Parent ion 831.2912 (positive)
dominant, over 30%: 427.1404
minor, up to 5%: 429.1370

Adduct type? [2M+Na]+
Give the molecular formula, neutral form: C21H25ClN2O4
Instrument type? Bruker timsTOF Pro 2
Which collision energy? 60 eV
Collision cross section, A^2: 279.9
